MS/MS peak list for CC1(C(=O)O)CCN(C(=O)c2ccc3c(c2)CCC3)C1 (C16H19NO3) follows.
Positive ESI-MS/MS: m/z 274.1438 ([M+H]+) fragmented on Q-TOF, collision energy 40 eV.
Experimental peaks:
| Ion m/z | Relative intensity | annotation |
| ---: | ---: | ---: |
| 91.0552 | 6 | C7H7+ |
| 115.0553 | 18 | C9H7+ |
| 117.0707 | 36 | C9H9+ |
| 145.0656 | 100 | C10H9O+ |
